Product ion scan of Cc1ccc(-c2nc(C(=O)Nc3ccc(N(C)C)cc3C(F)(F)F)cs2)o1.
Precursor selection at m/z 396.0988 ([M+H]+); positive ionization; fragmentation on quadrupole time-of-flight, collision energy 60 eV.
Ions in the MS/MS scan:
120.0450: 100.0; 125.0065: 14.9; 164.0172: 19.4; 171.0495: 5.5; 189.0638: 6.1; 190.0716: 2.7; 192.0118: 45.7; 210.0222: 2.1; 215.0431: 2.8; 216.0511: 9.4
